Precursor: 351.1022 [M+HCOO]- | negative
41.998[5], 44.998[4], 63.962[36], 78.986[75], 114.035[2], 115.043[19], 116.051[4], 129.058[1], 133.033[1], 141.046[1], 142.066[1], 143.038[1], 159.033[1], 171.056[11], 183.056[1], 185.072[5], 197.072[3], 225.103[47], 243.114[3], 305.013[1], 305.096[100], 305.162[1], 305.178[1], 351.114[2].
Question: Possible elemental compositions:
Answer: C15H18N2O3S (+0.6 ppm), C15H15F5O (-1.0 ppm), C16H11FN6 (+3.5 ppm); 27 CHNOPSFCl formulas within 5 ppm
Question: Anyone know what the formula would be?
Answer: C15H18N2O3S
Question: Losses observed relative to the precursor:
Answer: CH2O2 (formic acid from the adduct) to 305.096
Question: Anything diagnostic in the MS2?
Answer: 41.998 = cyanate
Question: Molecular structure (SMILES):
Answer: CS(=O)(=O)C1CCCN(C(=O)c2ccc3cc[nH]c3c2)C1
Question: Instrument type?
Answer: Orbitrap ID-X, MSn scans merged into one pseudo-MS2
Question: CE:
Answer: NCE 15/20/40/60 merged
